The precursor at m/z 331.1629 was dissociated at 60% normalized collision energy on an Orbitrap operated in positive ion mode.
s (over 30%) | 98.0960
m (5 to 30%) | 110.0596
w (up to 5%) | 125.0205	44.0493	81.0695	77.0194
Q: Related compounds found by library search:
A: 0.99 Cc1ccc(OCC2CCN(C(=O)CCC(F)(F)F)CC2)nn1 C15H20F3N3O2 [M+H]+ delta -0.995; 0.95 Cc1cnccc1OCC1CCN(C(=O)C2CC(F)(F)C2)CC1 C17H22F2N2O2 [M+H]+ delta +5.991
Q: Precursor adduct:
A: [M+H]+
Q: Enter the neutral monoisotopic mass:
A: 330.1555
Q: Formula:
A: C16H21F3N2O2
Q: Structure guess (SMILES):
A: C1CC(COc2ncccc2C)CCN1C(=O)CCC(F)(F)F
